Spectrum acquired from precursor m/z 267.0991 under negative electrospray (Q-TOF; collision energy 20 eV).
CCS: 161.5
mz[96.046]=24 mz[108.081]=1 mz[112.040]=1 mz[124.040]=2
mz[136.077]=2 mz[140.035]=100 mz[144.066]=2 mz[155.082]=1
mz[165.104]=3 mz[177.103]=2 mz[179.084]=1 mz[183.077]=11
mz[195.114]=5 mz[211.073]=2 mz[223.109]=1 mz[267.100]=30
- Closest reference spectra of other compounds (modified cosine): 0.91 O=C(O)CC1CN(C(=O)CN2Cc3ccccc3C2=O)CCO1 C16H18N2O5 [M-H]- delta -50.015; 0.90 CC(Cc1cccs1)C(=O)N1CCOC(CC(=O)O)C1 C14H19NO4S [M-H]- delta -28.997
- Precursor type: [M-H]-
- So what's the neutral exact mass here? 268.1059
- What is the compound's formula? C12H16N2O5
- What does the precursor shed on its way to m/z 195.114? C2O3
- Which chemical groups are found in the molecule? carboxylic acid; amide; morpholine
- Compound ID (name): 2-[4-(5-ethyl-1,3-oxazole-4-carbonyl)morpholin-2-yl]acetic acid
- Give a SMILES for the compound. CCc1ocnc1C(=O)N1CCOC(CC(=O)O)C1
